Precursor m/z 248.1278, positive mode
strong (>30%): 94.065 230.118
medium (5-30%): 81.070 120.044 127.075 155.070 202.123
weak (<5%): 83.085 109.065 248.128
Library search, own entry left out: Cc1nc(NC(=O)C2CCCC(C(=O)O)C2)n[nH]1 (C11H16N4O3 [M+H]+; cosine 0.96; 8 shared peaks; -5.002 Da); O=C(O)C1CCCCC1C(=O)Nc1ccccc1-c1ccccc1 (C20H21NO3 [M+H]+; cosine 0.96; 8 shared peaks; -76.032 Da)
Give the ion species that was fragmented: [M+H]+
Deduce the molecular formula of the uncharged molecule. C14H17NO3
Main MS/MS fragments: 230.118 C14H16NO2+; 202.123 C13H16NO+; 94.065 C6H8N+
What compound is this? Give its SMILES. O=C(O)C1CCCCC1C(=O)Nc1ccccc1
Which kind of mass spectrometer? Orbitrap ID-X
Collision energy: NCE 20
